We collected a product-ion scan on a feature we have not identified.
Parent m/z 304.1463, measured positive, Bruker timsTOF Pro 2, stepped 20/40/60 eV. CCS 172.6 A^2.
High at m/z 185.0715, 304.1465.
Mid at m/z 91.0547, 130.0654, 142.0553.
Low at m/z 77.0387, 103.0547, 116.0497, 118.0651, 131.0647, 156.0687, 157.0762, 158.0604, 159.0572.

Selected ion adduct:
[M+H]+
Which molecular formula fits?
C16H18FN3O2
Report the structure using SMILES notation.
Cc1ccccc1-n1cc(C(=O)N2CCOC(CF)C2)cn1
